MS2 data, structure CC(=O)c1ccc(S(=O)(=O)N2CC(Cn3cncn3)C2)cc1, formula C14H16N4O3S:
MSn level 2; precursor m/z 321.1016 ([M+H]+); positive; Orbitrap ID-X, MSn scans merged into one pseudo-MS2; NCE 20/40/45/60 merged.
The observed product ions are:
-----
43.018:5 "C2H3O+"
54.034:3 "C3H4N+"
65.038:7
70.040:3 "C2H4N3+"
91.054:36 "C7H7+"
108.055:12 "C5H6N3+"
109.063:5 "C5H7N3+"
110.071:5 "C5H8N3+"
119.049:9 "C8H7O+"
133.065:2
137.060:5
147.055:27
183.011:19 "C8H7O3S+"
321.102:100 "C14H17N4O3S+"
-----
